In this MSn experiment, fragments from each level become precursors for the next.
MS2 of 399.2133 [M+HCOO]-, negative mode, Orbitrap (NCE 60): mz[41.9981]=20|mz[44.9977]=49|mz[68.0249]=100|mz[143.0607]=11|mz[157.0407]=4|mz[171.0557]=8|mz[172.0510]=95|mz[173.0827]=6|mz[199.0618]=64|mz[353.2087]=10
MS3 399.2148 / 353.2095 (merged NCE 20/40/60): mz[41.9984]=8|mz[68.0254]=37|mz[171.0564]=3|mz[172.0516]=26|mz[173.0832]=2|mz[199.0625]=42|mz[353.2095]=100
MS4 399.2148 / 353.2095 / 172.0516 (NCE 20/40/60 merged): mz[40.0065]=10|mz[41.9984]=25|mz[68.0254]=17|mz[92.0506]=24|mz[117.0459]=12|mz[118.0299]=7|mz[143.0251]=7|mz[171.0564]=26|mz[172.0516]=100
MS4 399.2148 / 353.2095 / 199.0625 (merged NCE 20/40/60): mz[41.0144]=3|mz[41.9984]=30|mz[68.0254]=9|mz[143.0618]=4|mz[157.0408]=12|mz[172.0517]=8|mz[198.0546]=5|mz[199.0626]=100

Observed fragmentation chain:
C20H27N6O3-, minus CH2O2 gives C19H25N6O-, minus C9H18N2 gives C10H7N4O-
1. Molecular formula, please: C19H26N6O
2. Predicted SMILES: O=C(Nc1cccc(Cn2cncn2)c1)N1CCCC(N2CCCC2)C1
